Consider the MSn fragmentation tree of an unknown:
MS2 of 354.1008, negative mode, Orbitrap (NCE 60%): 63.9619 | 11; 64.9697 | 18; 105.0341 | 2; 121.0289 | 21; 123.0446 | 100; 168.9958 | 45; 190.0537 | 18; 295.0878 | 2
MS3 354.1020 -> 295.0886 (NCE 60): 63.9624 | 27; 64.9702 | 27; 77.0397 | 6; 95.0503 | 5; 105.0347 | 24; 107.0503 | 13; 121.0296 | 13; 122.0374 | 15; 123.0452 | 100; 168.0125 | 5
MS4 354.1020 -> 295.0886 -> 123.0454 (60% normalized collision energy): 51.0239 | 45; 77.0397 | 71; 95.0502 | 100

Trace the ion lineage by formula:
C16H20NO6S- -(C2H3O2)-> C14H17NO4S- -(C7H10NO2S)-> C7H7O2-
Question: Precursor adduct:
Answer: [M-H]-
Question: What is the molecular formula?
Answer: C16H21NO6S
Question: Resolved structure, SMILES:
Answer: COc1ccc(CC(=O)O)cc1S(=O)(=O)N1CCC2(CCO2)CC1
